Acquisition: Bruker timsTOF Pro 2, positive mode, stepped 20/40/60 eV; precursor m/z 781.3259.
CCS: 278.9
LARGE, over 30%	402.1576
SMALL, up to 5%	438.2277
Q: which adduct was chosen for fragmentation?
[2M+Na]+
Provide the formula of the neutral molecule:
C17H25N5O3S
From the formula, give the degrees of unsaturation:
8
